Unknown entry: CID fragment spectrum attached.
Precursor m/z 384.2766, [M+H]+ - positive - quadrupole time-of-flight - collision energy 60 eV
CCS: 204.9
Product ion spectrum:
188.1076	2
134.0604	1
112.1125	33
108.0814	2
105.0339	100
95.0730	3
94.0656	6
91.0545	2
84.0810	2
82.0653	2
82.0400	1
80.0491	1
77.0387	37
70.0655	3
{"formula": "C22H33N5O", "smiles": "C(CC)N(Cc1cn(C(C)(C)C)nn1)C1CCN(C(=O)c2ccccc2)CC1", "name": "1-benzoyl-N-[(1-tert-butyl-1H-1,2,3-triazol-4-yl)methyl]-N-propylpiperidin-4-amine"}
